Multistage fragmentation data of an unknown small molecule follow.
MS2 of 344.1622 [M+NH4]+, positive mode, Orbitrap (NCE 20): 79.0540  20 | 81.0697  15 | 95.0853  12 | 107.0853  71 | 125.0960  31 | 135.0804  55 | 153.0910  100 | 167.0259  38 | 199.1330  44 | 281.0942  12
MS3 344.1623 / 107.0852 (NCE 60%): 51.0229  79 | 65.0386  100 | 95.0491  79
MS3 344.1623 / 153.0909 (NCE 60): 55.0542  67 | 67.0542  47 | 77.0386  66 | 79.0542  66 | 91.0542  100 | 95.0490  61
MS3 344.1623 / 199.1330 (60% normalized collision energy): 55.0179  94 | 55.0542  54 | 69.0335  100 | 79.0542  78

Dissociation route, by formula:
C17H27ClNO4+, minus C9H16ClNO4 gives C8H11+
C17H27ClNO4+, minus C8H14ClNO2 gives C9H13O2+
C17H27ClNO4+, minus C6H8ClNO gives C11H19O3+
FORMULA	C17H23ClO4
SMILES	CCOC(=O)C1(CCCCCCOc2ccc(Cl)cc2)CO1
NAME	Etomoxir
